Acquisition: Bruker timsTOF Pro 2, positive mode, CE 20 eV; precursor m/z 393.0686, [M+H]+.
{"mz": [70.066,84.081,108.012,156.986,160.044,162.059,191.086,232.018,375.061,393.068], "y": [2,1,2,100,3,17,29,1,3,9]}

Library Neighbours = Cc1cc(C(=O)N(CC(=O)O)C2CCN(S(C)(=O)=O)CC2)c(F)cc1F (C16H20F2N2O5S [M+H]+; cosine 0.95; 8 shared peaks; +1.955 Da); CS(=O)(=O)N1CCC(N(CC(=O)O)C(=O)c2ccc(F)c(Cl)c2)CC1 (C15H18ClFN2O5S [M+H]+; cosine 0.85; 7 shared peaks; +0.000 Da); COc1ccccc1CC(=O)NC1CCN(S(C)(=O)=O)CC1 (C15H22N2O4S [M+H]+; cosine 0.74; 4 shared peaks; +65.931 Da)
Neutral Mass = 392.0609
Formula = C15H18ClFN2O5S
Smiles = CS(=O)(=O)N1CCC(N(CC(=O)O)C(=O)c2ccc(F)cc2Cl)CC1
